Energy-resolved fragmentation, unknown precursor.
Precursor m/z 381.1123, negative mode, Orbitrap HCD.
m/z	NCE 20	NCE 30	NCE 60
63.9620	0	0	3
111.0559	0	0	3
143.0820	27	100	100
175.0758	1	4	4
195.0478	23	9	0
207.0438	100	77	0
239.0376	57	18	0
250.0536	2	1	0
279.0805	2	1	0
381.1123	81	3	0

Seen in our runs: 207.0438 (C6H11N2O4S-) tops the low-energy scan, 143.0820 (C6H11N2O2-) tops the high-energy scan.
Question: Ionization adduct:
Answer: [M-H]-
Question: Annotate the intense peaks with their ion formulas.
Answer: 239.0376 C11H11O4S-, 207.0438 C6H11N2O4S-, 195.0478 C10H11O2S-, 143.0820 C6H11N2O2-
Question: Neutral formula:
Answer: C17H22N2O6S
Question: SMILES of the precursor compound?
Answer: COCCN1CN(S(=O)(=O)c2cc(C(=O)O)cc3c2CCCC3)CC1=O
